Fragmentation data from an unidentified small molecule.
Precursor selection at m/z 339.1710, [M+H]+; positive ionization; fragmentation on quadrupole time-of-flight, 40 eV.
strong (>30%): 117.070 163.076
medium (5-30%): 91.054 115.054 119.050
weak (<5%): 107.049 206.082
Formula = C20H22N2O3
Groups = urea, benzene ring
Smiles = O=C(NCCc1ccc2c(c1)OCCO2)NC1CCc2ccccc21
